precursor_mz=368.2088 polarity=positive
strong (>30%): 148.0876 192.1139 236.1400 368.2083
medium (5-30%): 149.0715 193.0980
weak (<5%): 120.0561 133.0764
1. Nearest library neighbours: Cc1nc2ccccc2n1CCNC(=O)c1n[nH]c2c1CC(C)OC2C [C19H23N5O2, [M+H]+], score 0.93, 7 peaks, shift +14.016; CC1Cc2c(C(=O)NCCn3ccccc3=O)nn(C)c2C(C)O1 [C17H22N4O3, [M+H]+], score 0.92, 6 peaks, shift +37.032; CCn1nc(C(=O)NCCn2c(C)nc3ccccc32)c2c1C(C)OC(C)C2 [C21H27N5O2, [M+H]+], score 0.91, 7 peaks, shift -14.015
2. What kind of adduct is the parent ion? [M+H]+
3. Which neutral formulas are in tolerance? C20H25N5O2 (+1.9 ppm), C12H29N7O4S (+3.7 ppm), C17H35ClNO3P (-7.6 ppm); 35 CHNOPSFCl formulas within 10 ppm
4. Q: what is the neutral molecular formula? C20H25N5O2
5. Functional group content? amide, benzene ring, imidazole, pyrazole
6. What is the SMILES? Cc1nc2ccccc2n1CCNC(=O)c1nn(C)c2c1CC(C)OC2C
7. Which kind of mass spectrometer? Bruker timsTOF Pro 2
8. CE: 20/40/60 eV combined
9. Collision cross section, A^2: 187.0
